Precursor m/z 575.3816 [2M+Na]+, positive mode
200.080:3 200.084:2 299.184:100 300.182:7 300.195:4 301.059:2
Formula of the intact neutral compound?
C15H24N4O
Looking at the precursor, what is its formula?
C30H48N8NaO2+
Which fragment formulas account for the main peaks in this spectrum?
299.184 C15H24N4NaO+
Deduced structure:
CC1CCCN(C(=O)NCc2cn3c(n2)CCCC3)C1
Any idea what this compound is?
N-({5H,6H,7H,8H-imidazo[1,2-a]pyridin-2-yl}methyl)-3-methylpiperidine-1-carboxamide
Which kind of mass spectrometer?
Bruker timsTOF Pro 2
Collision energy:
40 eV
CCS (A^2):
243.1
